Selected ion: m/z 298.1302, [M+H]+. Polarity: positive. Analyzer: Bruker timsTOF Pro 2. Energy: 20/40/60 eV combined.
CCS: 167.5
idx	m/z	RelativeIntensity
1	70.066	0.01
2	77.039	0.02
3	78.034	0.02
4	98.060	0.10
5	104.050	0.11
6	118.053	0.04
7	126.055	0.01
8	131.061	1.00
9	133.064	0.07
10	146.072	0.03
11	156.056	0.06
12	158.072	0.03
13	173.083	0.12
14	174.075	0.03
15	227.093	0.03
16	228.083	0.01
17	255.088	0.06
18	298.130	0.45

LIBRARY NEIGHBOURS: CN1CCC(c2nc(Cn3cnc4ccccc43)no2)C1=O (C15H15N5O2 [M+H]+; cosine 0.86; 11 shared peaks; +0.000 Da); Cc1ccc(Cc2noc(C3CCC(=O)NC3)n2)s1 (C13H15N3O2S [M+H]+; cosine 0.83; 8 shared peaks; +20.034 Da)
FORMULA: C15H15N5O2
FRAGMENTS: 255.088 C13H11N4O2+, 173.083 C9H9N4+, 131.061 C8H7N2+, 118.053 C7H6N2+, 98.060 C5H8NO+
SMILES: CN1CC(c2nc(Cc3c[nH]c4ncccc34)no2)CC1=O
NAME: 1-methyl-4-[3-({1H-pyrrolo[2,3-b]pyridin-3-yl}methyl)-1,2,4-oxadiazol-5-yl]pyrrolidin-2-one
